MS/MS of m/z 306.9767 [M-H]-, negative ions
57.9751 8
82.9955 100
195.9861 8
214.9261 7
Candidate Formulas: C12H5ClN2O6 (+1.2 ppm), C7HF4N6O2P (+1.6 ppm), C13H9ClN2OS2 (-1.6 ppm), C7H8ClF3N2O4S (-1.8 ppm), C13H3ClF6 (+4.0 ppm); 42 CHNOPSFCl formulas within 5 ppm
Formula: C13H9ClN2OS2
Fragments: 82.9955 C4H3S-
Smiles: Cc1cc2sc(NC(=O)c3cccs3)nc2cc1Cl
Instrument: Orbitrap ID-X
Collision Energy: NCE 60
